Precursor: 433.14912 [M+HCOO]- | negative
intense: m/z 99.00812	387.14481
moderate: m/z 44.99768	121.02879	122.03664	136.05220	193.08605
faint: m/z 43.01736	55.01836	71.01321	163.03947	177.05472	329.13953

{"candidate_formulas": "C16H25ClN4O5 (-1.1 ppm), C19H26F2O4S (-2.8 ppm), C15H17FN10O2 (-2.8 ppm), C21H24O7 (-3.3 ppm), C15H28ClF2N2O3P (+3.9 ppm); 57 CHNOPSFCl formulas within 5 ppm", "formula": "C21H24O7", "fragments": "387.14481 C21H23O7-; 136.05220 C8H8O2-; 99.00812 C4H3O3-", "neutral_losses": "CH2O2 (formic acid from the adduct) to 387.14481", "np_class": "Shikimates and Phenylpropanoids > Lignans", "smiles": "O(C)c1cc(CC2COC(=O)C2(O)Cc2ccc(O)c(OC)c2)ccc1OC", "name": "Trachelogenin", "reported_from": "Ipomoea cairica, Trachelospermum axillare, Trachelospermum asiaticum, Saussurea salicifolia and 1 more", "instrument": "Orbitrap ID-X", "collision_energy": "merged NCE 15/20/60"}
